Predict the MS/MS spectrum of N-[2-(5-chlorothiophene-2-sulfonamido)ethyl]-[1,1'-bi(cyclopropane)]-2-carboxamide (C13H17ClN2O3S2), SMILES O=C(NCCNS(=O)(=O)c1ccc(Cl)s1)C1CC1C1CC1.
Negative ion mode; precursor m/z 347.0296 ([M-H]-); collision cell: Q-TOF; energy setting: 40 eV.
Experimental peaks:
strong (>30%): 195.9304 [C4H3ClNO2S2-] 159.9530 [C4H2NO2S2-] 80.9813 [C4HS-]
medium (5-30%): 94.9837
weak (<5%): 311.0530 [C13H15N2O3S2-] 124.0764 [C7H10NO-] 116.9572 [C4H2ClS-] 110.0067 77.9663 [NO2S-]
